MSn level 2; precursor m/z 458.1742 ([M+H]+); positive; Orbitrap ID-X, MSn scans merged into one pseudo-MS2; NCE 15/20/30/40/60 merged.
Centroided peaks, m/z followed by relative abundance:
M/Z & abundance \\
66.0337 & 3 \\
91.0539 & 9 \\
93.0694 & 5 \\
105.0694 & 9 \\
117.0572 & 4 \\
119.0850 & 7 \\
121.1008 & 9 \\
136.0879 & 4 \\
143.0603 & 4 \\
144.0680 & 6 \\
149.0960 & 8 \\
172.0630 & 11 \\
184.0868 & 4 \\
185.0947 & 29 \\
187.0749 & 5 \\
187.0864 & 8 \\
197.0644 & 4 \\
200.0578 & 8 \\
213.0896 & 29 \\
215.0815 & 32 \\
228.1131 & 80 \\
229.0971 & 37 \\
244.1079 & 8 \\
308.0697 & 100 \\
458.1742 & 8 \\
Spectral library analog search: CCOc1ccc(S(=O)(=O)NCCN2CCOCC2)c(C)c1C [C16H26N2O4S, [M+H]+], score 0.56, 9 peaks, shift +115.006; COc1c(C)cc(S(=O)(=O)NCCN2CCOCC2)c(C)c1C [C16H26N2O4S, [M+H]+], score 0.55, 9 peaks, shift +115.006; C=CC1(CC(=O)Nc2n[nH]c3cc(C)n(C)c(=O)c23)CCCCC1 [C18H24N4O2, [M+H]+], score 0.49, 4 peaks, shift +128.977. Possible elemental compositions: C25H24N5O2P (+0.4 ppm), C23H27N3O5S (-0.5 ppm), C16H24FN9O4S (+2.9 ppm), C27H19N7O (+4.0 ppm); 115 CHNOPSFCl formulas within 5 ppm. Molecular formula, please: C23H27N3O5S. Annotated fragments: 308.0697 C13H14N3O4S+; 229.0971 C13H13N2O2+; 228.1131 C13H14N3O+; 215.0815 C12H11N2O2+; 187.0864 C11H11N2O+; 121.1008 C9H13+; 105.0694 C8H9+; 91.0539 C7H7+. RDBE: 12. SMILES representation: COc1ccc(-c2ccc(=O)n(CCNS(=O)(=O)c3cc(C)c(OC)c(C)c3C)n2)cc1.
